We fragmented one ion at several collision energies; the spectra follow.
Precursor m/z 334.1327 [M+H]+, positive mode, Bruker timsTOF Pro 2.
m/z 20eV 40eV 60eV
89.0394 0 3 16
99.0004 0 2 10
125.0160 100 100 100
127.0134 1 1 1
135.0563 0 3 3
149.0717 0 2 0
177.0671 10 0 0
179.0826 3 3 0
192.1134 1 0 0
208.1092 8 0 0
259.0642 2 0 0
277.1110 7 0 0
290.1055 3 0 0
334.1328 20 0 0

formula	C17H20ClN3O2
smiles	CC1Cc2c(C(=O)N(C)Cc3ccc(Cl)cc3)n[nH]c2C(C)O1
name	rac-(5R,7S)-N-[(4-chlorophenyl)methyl]-N,5,7-trimethyl-1H,4H,5H,7H-pyrano[3,4-c]pyrazole-3-carboxamide
